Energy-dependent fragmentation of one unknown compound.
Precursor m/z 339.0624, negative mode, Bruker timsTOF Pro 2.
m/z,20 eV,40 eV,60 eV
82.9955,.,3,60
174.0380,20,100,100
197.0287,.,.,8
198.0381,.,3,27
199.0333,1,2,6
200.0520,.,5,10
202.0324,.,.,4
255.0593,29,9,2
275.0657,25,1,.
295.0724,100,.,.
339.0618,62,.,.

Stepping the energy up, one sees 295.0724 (C14H13F2N2OS-) lose its lead to 174.0380 (C10H8NS-).
- Precursor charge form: [M-H]-
- Can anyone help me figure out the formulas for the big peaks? 295.0724 C14H13F2N2OS-, 275.0657 C14H12FN2OS-, 255.0593 C14H11N2OS-, 174.0380 C10H8NS-
- Neutral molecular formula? C15H14F2N2O3S
- SMILES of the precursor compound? C(CC(F)F)(NC(=O)c1ccc(-c2cccs2)nc1C)C(=O)O
- Name: 4,4-difluoro-2-{[2-methyl-6-(thiophen-2-yl)pyridin-3-yl]formamido}butanoic acid
